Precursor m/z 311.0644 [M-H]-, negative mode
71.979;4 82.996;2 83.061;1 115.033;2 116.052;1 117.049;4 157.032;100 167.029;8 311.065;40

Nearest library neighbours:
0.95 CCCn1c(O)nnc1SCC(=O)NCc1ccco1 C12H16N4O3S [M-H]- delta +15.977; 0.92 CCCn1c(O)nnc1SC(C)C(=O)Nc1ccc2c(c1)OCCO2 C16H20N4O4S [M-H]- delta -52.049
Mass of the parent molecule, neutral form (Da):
312.0715
Candidate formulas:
C12H16N4O2S2 (+0.7 ppm), C17H13FN2OS (-5.1 ppm), C11H12F4N2O4 (-5.3 ppm), C11H15ClF2N2O4 (+9.1 ppm); 71 CHNOPSFCl formulas within 10 ppm
Which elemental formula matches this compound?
C12H16N4O2S2
What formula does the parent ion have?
C12H15N4O2S2-
Give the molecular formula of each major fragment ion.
167.029 C7H7N2OS-
Groups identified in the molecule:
amide, thioether, thiophene
What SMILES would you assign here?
CCCn1c(O)nnc1SCC(=O)NCc1cccs1
MS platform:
Bruker timsTOF Pro 2
Which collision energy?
stepped 20/40/60 eV
Collision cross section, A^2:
173.7
